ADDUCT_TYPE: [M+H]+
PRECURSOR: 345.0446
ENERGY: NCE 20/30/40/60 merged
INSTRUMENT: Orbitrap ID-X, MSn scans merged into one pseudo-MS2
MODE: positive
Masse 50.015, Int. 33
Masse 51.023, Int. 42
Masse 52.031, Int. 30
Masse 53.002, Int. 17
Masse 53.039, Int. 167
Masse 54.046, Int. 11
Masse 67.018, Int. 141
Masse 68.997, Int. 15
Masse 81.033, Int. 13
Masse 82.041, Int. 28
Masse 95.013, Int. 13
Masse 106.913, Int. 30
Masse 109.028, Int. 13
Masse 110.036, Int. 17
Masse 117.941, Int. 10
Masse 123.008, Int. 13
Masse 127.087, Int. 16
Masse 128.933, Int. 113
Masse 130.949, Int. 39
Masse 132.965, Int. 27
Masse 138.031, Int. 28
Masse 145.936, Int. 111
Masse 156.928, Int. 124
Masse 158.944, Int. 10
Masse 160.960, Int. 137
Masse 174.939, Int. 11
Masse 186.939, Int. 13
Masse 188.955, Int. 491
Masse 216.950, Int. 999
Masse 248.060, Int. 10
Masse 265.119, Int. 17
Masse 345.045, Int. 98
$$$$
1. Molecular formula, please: C13H17BrN2O4
2. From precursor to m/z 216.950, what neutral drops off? C6H12N2O
3. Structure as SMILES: COC(=O)c1cc(Br)oc1CN1CCN(C(C)=O)CC1
